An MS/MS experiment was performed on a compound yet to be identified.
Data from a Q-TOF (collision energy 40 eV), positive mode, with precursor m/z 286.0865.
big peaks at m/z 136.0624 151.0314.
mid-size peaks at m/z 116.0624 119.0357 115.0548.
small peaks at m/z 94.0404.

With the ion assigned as [M+H]+, the free molecule has mass 286.0865 - 1.0073 = 285.0792.
36 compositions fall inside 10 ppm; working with C14H12ClN5 (+3.9 ppm; RDBE 11).
Candidate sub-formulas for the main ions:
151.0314 C9H8Cl+, loss of C5H5N5
136.0624 C5H6N5+, loss of C9H7Cl; protonated adenine
119.0357 C5H3N4+, loss of C9H10ClN
116.0624 C9H8+, loss of C5H5ClN5
115.0548 C9H7+, loss of C5H6ClN5
What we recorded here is N-(4-chloro-2,3-dihydro-1H-inden-1-yl)-7H-purin-6-amine, with formula C14H12ClN5 and SMILES Clc1cccc2c1CCC2Nc1ncnc2nc[nH]c12.
